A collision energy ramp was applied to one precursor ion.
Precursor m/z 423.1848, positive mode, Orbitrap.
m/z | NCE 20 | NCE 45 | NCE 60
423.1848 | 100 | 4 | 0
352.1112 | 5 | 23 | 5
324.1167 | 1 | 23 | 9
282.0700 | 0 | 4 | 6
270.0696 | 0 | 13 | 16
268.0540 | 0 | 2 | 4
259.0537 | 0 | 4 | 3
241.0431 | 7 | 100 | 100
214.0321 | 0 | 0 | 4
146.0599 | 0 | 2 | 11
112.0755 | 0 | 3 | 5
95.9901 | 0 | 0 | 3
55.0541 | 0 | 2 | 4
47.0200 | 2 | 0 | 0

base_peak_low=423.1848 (C23H27N4O2S+); base_peak_high=241.0431 (C13H9N2OS+)
adduct: [M+H]+
fragments: 352.1112 C19H18N3O2S+, 324.1167 C18H18N3OS+, 270.0696 C14H12N3OS+, 241.0431 C13H9N2OS+
formula: C23H26N4O2S
smiles: Cc1ccc(-n2c(N3CCC(C(=O)NCC4CC4)CC3)nc3ccsc3c2=O)cc1
name: N-(CYCLOPROPYLMETHYL)-1-[3-(4-METHYLPHENYL)-4-OXO-3H,4H-THIENO[3,2-D]PYRIMIDIN-2-YL]PIPERIDINE-4-CARBOXAMIDE
